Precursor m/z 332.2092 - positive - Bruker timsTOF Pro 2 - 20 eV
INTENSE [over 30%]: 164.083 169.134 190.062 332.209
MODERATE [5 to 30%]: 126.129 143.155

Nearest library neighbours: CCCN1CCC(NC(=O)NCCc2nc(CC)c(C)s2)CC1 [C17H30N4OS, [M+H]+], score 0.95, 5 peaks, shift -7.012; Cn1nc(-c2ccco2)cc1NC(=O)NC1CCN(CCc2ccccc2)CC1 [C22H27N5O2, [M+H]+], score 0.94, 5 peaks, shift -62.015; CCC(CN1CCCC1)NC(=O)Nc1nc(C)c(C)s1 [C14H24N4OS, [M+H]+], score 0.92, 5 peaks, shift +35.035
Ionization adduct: [M+H]+
Provide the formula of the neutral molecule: C17H25N5O2
Functional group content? tertiary amine; urea; piperidine; furan; pyrazole
Enter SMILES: CCCN1CCC(NC(=O)Nc2cc(-c3ccco3)nn2C)CC1
